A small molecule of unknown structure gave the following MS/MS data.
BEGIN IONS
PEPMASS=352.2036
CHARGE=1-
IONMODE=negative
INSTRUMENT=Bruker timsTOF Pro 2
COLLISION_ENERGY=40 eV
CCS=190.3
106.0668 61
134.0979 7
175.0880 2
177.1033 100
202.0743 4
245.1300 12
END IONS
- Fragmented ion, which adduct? [M-H]-
- Monoisotopic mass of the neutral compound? 353.2103
- Which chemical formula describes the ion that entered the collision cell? C21H26N3O2-
- Exercise: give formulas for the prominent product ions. 245.1300 C14H17N2O2-; 177.1033 C10H13N2O-; 106.0668 C7H8N-
- Which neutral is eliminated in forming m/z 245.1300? C7H9N
- Anyone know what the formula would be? C21H27N3O2
- Give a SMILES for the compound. Cc1ccc(NC(=O)CN(C)C(=O)CNc2ccccc2C(C)C)cc1
- Identify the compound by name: N-methyl-N-{[(4-methylphenyl)carbamoyl]methyl}-2-{[2-(propan-2-yl)phenyl]amino}acetamide
